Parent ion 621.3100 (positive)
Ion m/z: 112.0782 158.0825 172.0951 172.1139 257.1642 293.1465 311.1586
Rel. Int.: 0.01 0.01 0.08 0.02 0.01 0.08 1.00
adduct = [2M+H]+
formula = C13H21F3N2O3
fragments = 311.1586 C13H22F3N2O3+; 172.0951 C6H13F3NO+
smiles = CC(C)C(NC(=O)C1CCCCC(=O)N1)C(O)C(F)(F)F
instrument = Bruker timsTOF Pro 2
collision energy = 40 eV
ccs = 237.4
